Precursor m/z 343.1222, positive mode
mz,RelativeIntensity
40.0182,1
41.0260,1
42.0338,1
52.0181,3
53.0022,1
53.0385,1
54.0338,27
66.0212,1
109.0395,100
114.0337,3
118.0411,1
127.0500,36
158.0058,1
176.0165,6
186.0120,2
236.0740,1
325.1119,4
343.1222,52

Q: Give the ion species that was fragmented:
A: [M+H]+
Q: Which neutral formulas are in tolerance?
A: C17H18N4O2S (-0.4 ppm), C15H20FN2O4P (+1.3 ppm), C12H19ClN8S (+2.1 ppm), C15H25Cl2FO3 (-4.5 ppm); 36 CHNOPSFCl formulas within 5 ppm
Q: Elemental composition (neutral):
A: C17H18N4O2S
Q: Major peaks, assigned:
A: 325.1119 C17H17N4OS+, 176.0165 C9H6NOS+, 109.0395 C5H5N2O+, 52.0181 C3H2N+
Q: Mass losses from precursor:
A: H2O (water) to 325.1119
Q: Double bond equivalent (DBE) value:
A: 11
Q: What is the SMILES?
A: CCCOc1ccc(-c2csc(NC(=O)c3ccn(C)n3)n2)cc1
Q: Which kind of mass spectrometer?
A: Orbitrap ID-X, MSn scans merged into one pseudo-MS2
Q: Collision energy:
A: stepped or merged NCE 20/40/45/60
